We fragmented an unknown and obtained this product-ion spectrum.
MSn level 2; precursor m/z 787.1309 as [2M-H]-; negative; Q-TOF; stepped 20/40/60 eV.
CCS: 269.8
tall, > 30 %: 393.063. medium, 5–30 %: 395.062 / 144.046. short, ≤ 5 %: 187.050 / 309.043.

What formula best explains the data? C19H14ClF3N2O2. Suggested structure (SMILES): O=C(NC(CC(F)(F)F)c1ccc(Cl)cc1)c1c[nH]c(=O)c2ccccc12. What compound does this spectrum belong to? N-[1-(4-chlorophenyl)-3,3,3-trifluoropropyl]-1-oxo-1,2-dihydroisoquinoline-4-carboxamide.
